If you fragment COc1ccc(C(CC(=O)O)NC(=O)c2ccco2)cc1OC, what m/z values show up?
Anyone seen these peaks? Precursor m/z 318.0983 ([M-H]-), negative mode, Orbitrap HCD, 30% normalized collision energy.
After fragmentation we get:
41.998 42
59.013 5
110.024 100
207.066 3
318.098 11
